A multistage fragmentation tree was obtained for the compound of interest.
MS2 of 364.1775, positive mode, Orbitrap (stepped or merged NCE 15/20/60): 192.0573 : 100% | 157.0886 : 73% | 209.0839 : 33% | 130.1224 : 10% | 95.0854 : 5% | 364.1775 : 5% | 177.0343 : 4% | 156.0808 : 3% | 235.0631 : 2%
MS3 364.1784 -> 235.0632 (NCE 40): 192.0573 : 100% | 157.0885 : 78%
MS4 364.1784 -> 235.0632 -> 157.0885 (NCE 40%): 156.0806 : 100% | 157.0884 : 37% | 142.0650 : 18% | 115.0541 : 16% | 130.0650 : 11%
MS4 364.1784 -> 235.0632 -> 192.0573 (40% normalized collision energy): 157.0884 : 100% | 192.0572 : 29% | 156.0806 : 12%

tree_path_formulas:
C19H27ClN3O2+ -(C7H15NO)-> C12H12ClN2O+ -(CHClNO)-> C11H11N+
C19H27ClN3O2+ -(C7H15NO)-> C12H12ClN2O+ -(CHNO)-> C11H11ClN+
1. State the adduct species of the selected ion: [M+H]+
2. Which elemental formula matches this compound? C19H26ClN3O2
3. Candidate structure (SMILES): Cn1cc(CCNC(=O)NC2CCC(CO)CC2)c2ccc(Cl)cc21
